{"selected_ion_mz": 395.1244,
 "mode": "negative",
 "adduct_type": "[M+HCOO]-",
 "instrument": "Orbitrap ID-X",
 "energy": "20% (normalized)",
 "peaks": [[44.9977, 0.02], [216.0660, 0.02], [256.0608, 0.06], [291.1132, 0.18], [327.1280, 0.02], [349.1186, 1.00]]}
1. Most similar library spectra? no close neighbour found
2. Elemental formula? C20H18N2O4
3. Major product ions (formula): 349.1186 C20H17N2O4-, 256.0608 C14H10NO4-
4. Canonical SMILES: O=C(COc1ccccc1)Nc1cccc(C(=O)NCc2ccco2)c1
5. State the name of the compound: N-(2-furylmethyl)-3-[(phenoxyacetyl)amino]benzamide
